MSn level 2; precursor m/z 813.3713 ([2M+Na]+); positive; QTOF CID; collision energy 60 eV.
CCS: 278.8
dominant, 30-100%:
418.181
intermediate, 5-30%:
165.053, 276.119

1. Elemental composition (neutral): C21H27F2NO4
2. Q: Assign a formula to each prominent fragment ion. 276.119 C16H16F2NO+, 165.053 C7H10NaO3+
3. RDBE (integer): 8
4. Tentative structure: CC(C)(CC(=O)O)CC(=O)N1C2CCC1CC(O)(Cc1ccc(F)cc1F)C2
